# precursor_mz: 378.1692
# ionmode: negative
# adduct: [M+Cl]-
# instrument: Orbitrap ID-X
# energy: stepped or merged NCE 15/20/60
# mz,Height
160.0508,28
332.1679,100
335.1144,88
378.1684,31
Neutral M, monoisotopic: 343.2008. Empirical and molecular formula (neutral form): C18H25N5O2. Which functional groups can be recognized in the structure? tertiary amine; urea; benzene ring; piperidine. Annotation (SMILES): C(CNC(=O)Nc1cccc(-c2noc(C)n2)c1)C1CCN(C)CC1.
